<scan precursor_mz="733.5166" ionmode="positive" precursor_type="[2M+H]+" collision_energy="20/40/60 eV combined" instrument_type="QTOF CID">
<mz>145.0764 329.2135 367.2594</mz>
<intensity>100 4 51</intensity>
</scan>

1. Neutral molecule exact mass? 366.2532
2. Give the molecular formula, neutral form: C21H30N6
3. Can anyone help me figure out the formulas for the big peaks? 367.2594 C21H31N6+, 145.0764 C9H9N2+
4. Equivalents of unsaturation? 10
5. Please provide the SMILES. Cc1ccc2ncc(CN(C)CC3CCCN(C)C3c3cnn(C)c3)n2c1
